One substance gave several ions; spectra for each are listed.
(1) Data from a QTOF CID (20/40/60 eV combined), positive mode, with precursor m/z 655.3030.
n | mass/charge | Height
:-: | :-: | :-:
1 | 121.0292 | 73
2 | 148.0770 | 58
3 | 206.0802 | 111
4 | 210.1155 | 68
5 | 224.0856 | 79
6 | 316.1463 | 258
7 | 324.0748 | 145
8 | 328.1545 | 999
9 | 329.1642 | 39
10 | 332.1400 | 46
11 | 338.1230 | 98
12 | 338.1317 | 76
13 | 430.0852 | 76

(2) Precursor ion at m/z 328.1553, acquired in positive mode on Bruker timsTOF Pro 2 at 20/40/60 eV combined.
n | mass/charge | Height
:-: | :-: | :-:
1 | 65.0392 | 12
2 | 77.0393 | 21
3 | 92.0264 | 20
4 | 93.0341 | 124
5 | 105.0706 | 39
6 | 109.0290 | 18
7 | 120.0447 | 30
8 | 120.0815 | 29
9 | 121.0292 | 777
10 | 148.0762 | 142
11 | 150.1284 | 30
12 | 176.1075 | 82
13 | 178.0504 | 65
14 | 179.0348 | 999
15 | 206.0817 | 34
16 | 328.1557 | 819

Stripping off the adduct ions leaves 327.1479 from 655.3030 as [2M+H]+, 327.1480 from 328.1553 as [M+H]+.
{"formula": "C19H21NO4", "fragments": "from the [2M+H]+ precursor, 328.1545 C19H22NO4+, 206.0802 C11H12NO3+, 148.0770 C9H10NO+, 121.0292 C7H5O2+", "smiles": "CCN(C(=O)c1ccc(OCC(=O)O)cc1)c1cc(C)cc(C)c1"}
